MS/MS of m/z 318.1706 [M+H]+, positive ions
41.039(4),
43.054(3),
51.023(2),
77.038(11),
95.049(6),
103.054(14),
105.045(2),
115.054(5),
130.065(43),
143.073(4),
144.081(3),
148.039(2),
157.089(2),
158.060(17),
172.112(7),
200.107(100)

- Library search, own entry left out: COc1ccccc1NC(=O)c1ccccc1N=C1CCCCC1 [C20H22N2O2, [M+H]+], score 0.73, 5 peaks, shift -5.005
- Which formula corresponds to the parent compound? C18H23NO4
- Exercise: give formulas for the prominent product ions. 200.107 C13H14NO+, 158.060 C10H8NO+, 130.065 C9H8N+, 103.054 C8H7+, 77.038 C6H5+
- What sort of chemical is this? Indoles and derivatives
- Enter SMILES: CC1(C)CC(=O)C(C2(O)C(=O)N(CCC)c3ccccc32)CO1
- Which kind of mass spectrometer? Orbitrap ID-X, MSn scans merged into one pseudo-MS2
- Energy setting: stepped or merged NCE 15/20/40/60
